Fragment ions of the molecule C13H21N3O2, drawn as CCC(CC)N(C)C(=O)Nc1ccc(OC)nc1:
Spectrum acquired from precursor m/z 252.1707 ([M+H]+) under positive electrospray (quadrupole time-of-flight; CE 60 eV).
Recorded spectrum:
151.051 13 C7H7N2O2+
136.028 67 C6H4N2O2+
119.025 71 C6H3N2O+
108.033 100 C5H4N2O+
91.030 44 C5H3N2+
80.037 42 C4H4N2+
76.019 16 C5H2N+
75.011 3 C5HN+
CCS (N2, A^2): 162.5
